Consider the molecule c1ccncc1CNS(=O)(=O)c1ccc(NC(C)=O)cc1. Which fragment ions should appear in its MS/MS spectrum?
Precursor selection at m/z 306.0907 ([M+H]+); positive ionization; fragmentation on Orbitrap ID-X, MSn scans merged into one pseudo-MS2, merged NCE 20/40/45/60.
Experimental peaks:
306.0907	999 [C14H16N3O3S+]
288.0802	302 [C14H14N3O2S+]
264.0802	760 [C12H14N3O2S+]
248.0615	31 [C12H12N2O2S+]
156.0112	84 [C6H6NO2S+]
111.0312	25
108.0680	158 [C6H8N2+]
108.0442	68
107.0602	704 [C6H7N2+]
96.0442	23
93.0571	38 [C6H7N+]
92.0493	125 [C6H6N+]
80.0493	527 [C5H6N+]
79.0415	311 [C5H5N+]
65.0384	99
53.0386	223
52.0307	62
